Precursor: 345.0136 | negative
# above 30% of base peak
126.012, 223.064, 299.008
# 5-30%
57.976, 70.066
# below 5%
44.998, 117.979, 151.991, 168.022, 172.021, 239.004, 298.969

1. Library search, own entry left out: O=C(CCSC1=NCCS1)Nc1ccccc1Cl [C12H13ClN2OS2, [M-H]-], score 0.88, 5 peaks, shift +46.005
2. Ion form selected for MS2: [M+HCOO]-
3. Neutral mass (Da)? 300.0158
4. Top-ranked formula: C12H13ClN2OS2
5. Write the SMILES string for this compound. O=C(CCSC1=NCCS1)Nc1ccc(Cl)cc1
6. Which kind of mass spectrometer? Orbitrap ID-X, MSn scans merged into one pseudo-MS2
7. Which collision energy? merged NCE 15/20/40/60
